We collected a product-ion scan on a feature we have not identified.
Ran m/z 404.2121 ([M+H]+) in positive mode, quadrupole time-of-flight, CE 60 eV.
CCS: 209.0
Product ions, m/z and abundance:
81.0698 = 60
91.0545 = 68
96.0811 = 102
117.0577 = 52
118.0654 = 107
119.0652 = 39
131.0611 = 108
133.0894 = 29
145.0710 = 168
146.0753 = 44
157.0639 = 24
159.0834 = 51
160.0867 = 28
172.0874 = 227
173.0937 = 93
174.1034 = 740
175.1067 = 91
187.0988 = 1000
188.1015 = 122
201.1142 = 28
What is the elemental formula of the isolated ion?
C20H30N5O2S+
Major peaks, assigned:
187.0988 C10H11N4+, 174.1034 C10H12N3+, 172.0874 C10H10N3+, 96.0811 C6H10N+, 91.0545 C7H7+
m/z 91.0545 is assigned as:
C7H7+
Seeing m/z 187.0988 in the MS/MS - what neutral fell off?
C10H19NO2S
Informative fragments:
91.0545 = benzyl/tropylium
Elemental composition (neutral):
C20H29N5O2S
Rings/DBs:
9
Which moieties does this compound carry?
sulfonamide, benzene ring, piperidine
Best-matching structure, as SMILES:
CC(c1ccc(-n2cncn2)cc1)N(C)S(=O)(=O)N1CCCC2CCCCC21
Identify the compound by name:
N-methyl-N-{1-[4-(1H-1,2,4-triazol-1-yl)phenyl]ethyl}-decahydroquinoline-1-sulfonamide
